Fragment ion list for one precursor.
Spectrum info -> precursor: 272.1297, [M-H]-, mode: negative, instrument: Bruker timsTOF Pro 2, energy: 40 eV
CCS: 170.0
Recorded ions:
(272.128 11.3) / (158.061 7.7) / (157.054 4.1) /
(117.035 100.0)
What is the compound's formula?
C16H19NO3
Which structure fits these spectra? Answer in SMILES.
CC1CN(Cc2coc3ccccc23)CC1(C)C(=O)O
Proper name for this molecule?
rac-(3R,4R)-1-[(1-benzofuran-3-yl)methyl]-3,4-dimethylpyrrolidine-3-carboxylic acid
